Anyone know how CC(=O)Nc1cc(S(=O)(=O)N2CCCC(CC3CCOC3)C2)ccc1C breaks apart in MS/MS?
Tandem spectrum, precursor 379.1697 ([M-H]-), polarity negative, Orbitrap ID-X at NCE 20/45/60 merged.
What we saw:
379.170   100
337.159   50 <C17H25N2O3S->
307.148   11 <C16H23N2O2S->
232.101   8 <C10H18NO3S->
169.020   50 <C7H7NO2S->
150.056   9
147.068   53 <C9H9NO->
136.040   18
108.045   11
105.058   13 <C7H7N->
64.970   13 <HO2S->
